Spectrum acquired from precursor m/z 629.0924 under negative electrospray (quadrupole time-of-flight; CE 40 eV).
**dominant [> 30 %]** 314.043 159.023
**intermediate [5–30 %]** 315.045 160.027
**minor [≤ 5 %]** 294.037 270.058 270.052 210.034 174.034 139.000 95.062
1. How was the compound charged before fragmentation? [2M-H]-
2. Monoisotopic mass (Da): 315.0501
3. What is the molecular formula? C9H12F3N3O4S
4. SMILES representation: CCn1cc(S(=O)(=O)NC(CC(F)(F)F)C(=O)O)cn1
